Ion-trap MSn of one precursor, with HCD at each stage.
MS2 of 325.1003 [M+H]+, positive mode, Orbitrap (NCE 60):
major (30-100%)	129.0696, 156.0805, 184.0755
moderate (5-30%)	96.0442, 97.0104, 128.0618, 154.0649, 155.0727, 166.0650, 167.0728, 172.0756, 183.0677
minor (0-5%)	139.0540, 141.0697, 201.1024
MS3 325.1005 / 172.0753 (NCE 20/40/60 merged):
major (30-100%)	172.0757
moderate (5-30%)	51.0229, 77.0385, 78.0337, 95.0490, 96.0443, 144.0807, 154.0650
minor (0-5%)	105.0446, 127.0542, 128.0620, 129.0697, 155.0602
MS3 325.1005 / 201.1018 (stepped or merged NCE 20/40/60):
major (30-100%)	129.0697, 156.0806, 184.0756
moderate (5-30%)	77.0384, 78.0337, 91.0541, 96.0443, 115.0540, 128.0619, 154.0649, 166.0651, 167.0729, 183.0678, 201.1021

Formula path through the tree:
C18H17N2O2S+, minus C7H7NOS gives C11H10NO+
C18H17N2O2S+, minus C6H4OS gives C12H13N2O+
formula	C18H16N2O2S
smiles	O=C(Cc1ccsc1)NCc1cccnc1Oc1ccccc1
name	N-[(2-PHENOXYPYRIDIN-3-YL)METHYL]-2-(THIOPHEN-3-YL)ACETAMIDE
